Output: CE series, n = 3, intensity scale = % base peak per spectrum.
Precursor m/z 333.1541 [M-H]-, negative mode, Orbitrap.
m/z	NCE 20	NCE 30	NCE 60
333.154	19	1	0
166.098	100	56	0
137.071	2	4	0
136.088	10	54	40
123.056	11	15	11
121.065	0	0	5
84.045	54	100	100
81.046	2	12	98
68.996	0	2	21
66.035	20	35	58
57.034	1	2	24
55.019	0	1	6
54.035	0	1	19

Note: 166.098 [C8H12N3O-] is the top peak at low CE, replaced by 84.045 [C4H6NO-] once the energy is high.
- Assign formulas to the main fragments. 166.098 C8H12N3O-, 136.088 C7H10N3-, 123.056 C6H7N2O-, 84.045 C4H6NO-, 81.046 C4H5N2-, 68.996 CF3-, 66.035 C4H4N-, 57.034 C3H5O-
- Give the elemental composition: C14H21F3N4O2
- Annotated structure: O=C(NC(C(C)C)C(F)(F)F)N1CCOC(c2ccnn2C)C1
